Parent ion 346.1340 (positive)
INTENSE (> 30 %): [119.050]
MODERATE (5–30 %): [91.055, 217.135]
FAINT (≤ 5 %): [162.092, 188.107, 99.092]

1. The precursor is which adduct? [M+H]+
2. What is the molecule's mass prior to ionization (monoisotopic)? 345.1259
3. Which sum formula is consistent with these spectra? C16H19N5O2S
4. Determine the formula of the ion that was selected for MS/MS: C16H20N5O2S+
5. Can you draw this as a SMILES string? Cc1ccc(C(=O)N2CCN(CC(=O)Nc3nncs3)CC2)cc1
6. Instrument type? Bruker timsTOF Pro 2
7. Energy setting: 40 eV
8. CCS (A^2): 184.9
